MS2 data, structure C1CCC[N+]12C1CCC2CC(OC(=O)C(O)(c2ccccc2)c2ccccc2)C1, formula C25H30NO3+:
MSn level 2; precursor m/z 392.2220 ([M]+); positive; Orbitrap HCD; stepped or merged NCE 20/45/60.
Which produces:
intense, above 30% of base peak	164.1435, 182.1541, 392.2220
moderate, 5-30%	70.0650, 93.0698, 72.0807, 95.0854
faint, below 5%	91.0542, 138.1278, 97.0885, 149.0232, 67.0542
